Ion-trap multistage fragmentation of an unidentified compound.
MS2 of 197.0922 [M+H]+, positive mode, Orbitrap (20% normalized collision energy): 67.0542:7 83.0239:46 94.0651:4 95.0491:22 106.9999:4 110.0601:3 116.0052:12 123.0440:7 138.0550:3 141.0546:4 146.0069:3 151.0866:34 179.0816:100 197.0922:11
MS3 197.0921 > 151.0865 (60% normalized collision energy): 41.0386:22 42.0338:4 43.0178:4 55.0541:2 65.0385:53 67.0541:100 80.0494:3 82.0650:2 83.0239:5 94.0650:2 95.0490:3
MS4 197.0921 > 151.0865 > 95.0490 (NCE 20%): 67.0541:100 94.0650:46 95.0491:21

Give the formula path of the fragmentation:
C9H13N2O3+ -(CH2O2)-> C8H11N2O+ -(C2H4N2)-> C6H7O+
Give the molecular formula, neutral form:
C9H12N2O3
Suggested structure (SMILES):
Cc1noc(C2C(C(=O)O)C2(C)C)n1
